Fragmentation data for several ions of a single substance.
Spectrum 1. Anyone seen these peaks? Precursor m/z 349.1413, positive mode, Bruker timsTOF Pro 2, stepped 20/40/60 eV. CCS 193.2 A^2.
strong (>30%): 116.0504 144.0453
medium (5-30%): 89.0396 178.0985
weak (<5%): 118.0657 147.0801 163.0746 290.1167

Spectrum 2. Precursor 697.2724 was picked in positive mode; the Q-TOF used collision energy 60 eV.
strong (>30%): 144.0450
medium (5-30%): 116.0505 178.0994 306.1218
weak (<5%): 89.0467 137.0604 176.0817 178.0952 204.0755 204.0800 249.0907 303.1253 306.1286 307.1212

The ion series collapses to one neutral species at 348.1340 from 349.1413 as [M+H]+, 348.1326 from 697.2724 as [2M+H]+.
1. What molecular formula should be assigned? C18H16N6O2
2. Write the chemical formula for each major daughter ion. from the [M+H]+ precursor, 144.0453 C9H6NO+, 116.0504 C8H6N+, 89.0396 C7H5+
3. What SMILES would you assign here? COc1ccc(NC(=O)c2ccc3cc[nH]c3c2)cc1-n1nnnc1C
